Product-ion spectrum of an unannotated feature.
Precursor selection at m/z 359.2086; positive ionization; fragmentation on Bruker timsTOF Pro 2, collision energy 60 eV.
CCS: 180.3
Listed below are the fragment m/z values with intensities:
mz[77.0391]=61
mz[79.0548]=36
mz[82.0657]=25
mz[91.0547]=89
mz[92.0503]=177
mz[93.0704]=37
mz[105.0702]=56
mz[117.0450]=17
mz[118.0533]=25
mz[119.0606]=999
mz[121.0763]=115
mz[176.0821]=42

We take [M+H]+, so the intact neutral weighs 359.2086 - 1.0073 = 358.2013 Da.
Of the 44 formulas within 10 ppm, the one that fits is C19H26N4O3 (+2.3 ppm, RDBE 9).
Fragment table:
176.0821 C9H10N3O+, loss of C10H17NO2
121.0763 C7H9N2+, loss of C12H18N2O3
119.0606 C7H7N2+, loss of C12H20N2O3
105.0702 C8H9+, loss of C11H18N4O3
93.0704 C7H9+, loss of C12H18N4O3
92.0503 C6H6N+, loss of C13H21N3O3
91.0547 C7H7+, loss of C12H20N4O3
79.0548 C6H7+, loss of C13H20N4O3
77.0391 C6H5+, loss of C13H22N4O3
We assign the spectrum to (2R,3R)-2-{[1-(2-cyclopropylpyrimidine-4-carbonyl)piperidin-4-yl]methyl}oxolane-3-carboxamide, formula C19H26N4O3, SMILES NC(=O)C1CCOC1CC1CCN(C(=O)c2ccnc(C3CC3)n2)CC1.
Stereochemistry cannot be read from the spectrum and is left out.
